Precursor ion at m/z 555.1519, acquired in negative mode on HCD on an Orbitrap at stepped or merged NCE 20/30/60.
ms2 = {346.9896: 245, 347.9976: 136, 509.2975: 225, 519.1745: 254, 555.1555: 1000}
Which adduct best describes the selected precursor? [M+Cl]-. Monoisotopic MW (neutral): 520.1821. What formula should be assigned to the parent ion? C26H27ClF3N2O6-. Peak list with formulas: 519.1745 C26H26F3N2O6-. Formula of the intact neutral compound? C26H27F3N2O6. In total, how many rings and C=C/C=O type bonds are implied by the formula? 13. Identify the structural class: N-alkylindoles. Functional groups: amide, alcohol, benzene ring, indole, aryl fluoride. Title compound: Tezacaftor. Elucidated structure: CC(C)(CO)c1cc2cc(NC(=O)C3(c4ccc5c(c4)OC(F)(F)O5)CC3)c(F)cc2n1CC(O)CO.
